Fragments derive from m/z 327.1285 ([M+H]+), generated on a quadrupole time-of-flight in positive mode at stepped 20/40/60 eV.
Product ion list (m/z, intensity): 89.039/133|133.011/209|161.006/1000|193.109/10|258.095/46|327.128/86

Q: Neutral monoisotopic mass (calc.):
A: 326.1201
Q: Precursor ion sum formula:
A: C17H19N4OS+
Q: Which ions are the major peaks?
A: 258.095 C15H16NOS+; 161.006 C9H5OS+; 133.011 C8H5S+
Q: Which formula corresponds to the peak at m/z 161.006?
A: C9H5OS+
Q: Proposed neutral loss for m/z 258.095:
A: C2H3N3
Q: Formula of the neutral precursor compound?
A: C17H18N4OS
Q: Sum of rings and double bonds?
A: 11
Q: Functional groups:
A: amide; benzene ring; piperidine; thiophene
Q: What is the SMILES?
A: O=C(c1cc2ccccc2s1)N1CCC(Cn2cncn2)CC1
Q: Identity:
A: 1-(1-benzothiophene-2-carbonyl)-4-[(1H-1,2,4-triazol-1-yl)methyl]piperidine
